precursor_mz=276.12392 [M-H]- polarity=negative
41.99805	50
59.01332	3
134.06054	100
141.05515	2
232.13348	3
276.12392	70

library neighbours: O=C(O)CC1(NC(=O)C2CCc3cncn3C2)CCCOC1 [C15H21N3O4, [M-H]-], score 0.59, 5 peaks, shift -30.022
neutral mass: 277.1314
formula: C15H19NO4
precursor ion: C15H18NO4-
fragments: 134.06054 C8H8NO-, 59.01332 C2H3O2-, 41.99805 CNO-
rdbe: 7
groups: carboxylic acid; amide; benzene ring
smiles: Cc1ccc(C(=O)NC2(CC(=O)O)CCOCC2)cc1
instrument: Orbitrap ID-X
collision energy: NCE 20/30/60 merged
